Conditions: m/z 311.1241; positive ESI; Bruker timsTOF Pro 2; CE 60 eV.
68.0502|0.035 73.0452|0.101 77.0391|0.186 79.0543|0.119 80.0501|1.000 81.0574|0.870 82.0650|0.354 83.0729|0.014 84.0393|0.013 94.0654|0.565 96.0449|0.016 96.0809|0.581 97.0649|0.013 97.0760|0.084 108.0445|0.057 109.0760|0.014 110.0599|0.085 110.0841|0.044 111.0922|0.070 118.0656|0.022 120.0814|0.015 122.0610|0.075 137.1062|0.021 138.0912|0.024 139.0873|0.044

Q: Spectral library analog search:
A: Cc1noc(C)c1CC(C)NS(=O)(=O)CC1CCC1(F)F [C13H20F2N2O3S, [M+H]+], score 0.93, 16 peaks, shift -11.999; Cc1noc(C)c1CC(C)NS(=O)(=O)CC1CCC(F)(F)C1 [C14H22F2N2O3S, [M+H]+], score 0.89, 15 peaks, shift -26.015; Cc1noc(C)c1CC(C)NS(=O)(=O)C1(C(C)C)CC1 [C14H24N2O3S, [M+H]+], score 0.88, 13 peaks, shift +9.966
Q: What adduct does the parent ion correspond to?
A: [M+H]+
Q: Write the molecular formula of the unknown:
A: C12H20F2N2O3S
Q: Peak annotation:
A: 111.0922 C6H11N2+; 110.0599 C6H8NO+; 108.0445 C6H6NO+; 96.0809 C6H10N+; 94.0654 C6H8N+; 82.0650 C5H8N+; 81.0574 C5H7N+; 73.0452 C4H6F+
Q: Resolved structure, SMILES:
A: Cc1noc(C)c1CC(C)NS(=O)(=O)CCC(C)(F)F
